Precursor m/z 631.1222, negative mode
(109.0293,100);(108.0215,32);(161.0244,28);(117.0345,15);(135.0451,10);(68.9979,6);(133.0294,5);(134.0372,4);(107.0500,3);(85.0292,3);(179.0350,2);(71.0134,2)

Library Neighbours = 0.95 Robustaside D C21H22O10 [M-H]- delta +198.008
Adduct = [M+Cl]-
Neutral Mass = 596.1530
Candidate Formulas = C30H28O13 (-0.3 ppm), C18H34ClF4N2O11P (+0.5 ppm), C18H30FN10O6PS2 (+2.5 ppm), C16H34F2N2O17S (-3.1 ppm), C18H23F3N10O10 (-3.8 ppm); 462 CHNOPSFCl formulas within 5 ppm
Formula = C30H28O13
Class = Saccharolipids
Groups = ester, ketone, phenol, alcohol, benzene ring
Smiles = O=C1C=CC(O)(C=CC(=O)OCC2OC(Oc3ccc(O)cc3)C(O)C(OC(=O)C=CC3(O)C=CC(=O)C=C3)C2O)C=C1
Instrument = Orbitrap ID-X
Collision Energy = 60% (normalized)
